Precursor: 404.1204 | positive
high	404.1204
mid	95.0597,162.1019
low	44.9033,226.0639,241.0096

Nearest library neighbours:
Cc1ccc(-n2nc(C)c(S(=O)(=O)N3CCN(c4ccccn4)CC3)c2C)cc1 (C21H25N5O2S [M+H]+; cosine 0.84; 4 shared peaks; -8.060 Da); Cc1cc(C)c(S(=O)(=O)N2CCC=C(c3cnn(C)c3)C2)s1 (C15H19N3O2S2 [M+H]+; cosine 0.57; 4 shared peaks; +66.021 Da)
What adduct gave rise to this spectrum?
[M+H]+
Predicted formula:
C18H21N5O2S2
Structure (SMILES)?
CCn1nccc1-c1csc(S(=O)(=O)N2CCN(c3ccccn3)CC2)c1
Identify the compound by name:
1-{[4-(1-ETHYL-1H-PYRAZOL-5-YL)THIOPHEN-2-YL]SULFONYL}-4-(PYRIDIN-2-YL)PIPERAZINE
MS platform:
Orbitrap ID-X
CE:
20% (normalized)
